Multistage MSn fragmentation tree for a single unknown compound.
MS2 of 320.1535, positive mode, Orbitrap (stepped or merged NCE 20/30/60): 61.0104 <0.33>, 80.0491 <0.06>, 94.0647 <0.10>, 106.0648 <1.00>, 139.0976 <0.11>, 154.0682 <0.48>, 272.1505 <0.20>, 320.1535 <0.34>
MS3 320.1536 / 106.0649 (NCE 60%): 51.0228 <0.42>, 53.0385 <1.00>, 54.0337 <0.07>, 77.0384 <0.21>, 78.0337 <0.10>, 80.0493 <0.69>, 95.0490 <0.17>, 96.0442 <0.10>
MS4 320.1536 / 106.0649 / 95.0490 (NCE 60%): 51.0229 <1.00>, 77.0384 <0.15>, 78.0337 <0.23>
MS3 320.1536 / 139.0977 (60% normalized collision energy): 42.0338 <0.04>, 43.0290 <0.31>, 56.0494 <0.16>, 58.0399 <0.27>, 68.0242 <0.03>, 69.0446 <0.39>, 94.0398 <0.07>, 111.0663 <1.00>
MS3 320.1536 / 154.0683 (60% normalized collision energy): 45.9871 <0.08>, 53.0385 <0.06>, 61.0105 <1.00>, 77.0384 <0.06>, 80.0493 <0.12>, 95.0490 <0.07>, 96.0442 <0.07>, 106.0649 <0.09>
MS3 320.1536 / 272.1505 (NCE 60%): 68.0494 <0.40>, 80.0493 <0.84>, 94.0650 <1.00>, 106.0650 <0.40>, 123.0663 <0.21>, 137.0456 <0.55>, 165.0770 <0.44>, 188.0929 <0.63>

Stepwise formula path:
C15H22N5OS+, minus C8H14N4OS gives C7H8N+
C15H22N5OS+, minus C9H11NOS gives C6H11N4+
C15H22N5OS+, minus C7H10N4O gives C8H12NS+
C15H22N5OS+, minus CH4S gives C14H18N5O+
{"adduct": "[M+H]+", "formula": "C15H21N5OS", "smiles": "CSCCC(C(=O)Nc1n[nH]c(C2CCC2)n1)n1cccc1"}
